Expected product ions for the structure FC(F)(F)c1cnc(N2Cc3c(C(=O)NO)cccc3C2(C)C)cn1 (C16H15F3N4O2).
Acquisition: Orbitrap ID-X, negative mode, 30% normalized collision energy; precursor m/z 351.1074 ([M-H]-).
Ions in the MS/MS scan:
120.045 29 C7H6NO-
161.033 15 C6H4F3N2-
162.028 100 C5H3F3N3-
202.059 55 C8H7F3N3-
265.082 10
280.106 45 C14H13F3N3-
318.072 50 C15H9F3N4O-
333.095 52 C16H12F3N4O-
